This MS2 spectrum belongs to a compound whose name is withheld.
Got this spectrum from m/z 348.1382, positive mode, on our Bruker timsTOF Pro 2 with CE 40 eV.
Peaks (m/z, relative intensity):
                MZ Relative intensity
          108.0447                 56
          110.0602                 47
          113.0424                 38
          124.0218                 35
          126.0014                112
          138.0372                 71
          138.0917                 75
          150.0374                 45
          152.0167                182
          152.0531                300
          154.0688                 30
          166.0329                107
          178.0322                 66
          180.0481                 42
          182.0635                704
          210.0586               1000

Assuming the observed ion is [M+H]+, M is 348.1382 - 1.0073 = 347.1309 Da.
Against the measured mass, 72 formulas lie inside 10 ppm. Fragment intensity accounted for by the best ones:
C17H21N3O3S +1.6 ppm, 100%
C14H22FN3O4S -1.7 ppm, 100%
C15H26NO4PS -3.1 ppm, 100%
C16H26ClNO3S -3.7 ppm, 98%
C11H22N7O2PS +4.6 ppm, 100%
Candidate C17H21N3O3S preferred (+1.6 ppm, RDBE 9); candidates such as C14H22FN3O4S achieve the same coverage only with more heteroatom kinds.
What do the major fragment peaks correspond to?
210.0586 C10H12NO2S+, loss of C7H10N2O
182.0635 C9H12NOS+, loss of C8H10N2O2
152.0531 C8H10NS+, loss of C9H12N2O3
152.0167 C7H6NOS+, loss of C10H16N2O2
126.0014 C5H4NOS+, loss of C12H18N2O2
Explained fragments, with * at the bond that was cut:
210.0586 *C(=O)c1sc(C2CCCOC2)nc1C
182.0635 *c1sc(C2CCCOC2)nc1C
126.0014 *C(=O)c1sc(*)nc1C
Best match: N,4-dimethyl-2-(oxan-3-yl)-N-[(6-oxo-1,6-dihydropyridin-2-yl)methyl]-1,3-thiazole-5-carboxamide (C17H21N3O3S), SMILES Cc1nc(C2CCCOC2)sc1C(=O)N(C)Cc1cccc(=O)[nH]1
